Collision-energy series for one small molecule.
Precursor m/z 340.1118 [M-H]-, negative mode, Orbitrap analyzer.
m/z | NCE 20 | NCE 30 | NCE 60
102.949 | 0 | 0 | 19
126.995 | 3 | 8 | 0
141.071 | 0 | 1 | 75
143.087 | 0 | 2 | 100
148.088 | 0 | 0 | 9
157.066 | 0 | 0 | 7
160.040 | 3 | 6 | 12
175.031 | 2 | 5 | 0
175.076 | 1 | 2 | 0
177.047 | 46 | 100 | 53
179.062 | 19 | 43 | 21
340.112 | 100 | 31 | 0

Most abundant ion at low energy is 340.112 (C20H19ClNO2-); at high energy it is 143.087 (C11H11-).
1. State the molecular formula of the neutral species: C20H20ClNO2
2. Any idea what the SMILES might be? CC(=O)c1cccc(NC(=O)C2(c3ccc(Cl)cc3)CCCC2)c1
